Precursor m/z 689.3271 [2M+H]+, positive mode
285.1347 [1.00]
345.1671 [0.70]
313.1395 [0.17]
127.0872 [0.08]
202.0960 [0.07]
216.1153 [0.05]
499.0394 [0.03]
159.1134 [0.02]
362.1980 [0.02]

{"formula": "C16H20N6O3", "precursor_ion": "C32H41N12O6+", "groups": "amide, lactam, methoxy, benzene ring, piperazine", "smiles": "COCCN1CCN(C(=O)Cc2ccc(-n3cnnn3)cc2)CC1=O", "name": "1-(2-methoxyethyl)-4-{2-[4-(1H-1,2,3,4-tetrazol-1-yl)phenyl]acetyl}piperazin-2-one", "instrument": "Bruker timsTOF Pro 2", "collision_energy": "stepped 20/40/60 eV", "ccs": "205.8"}
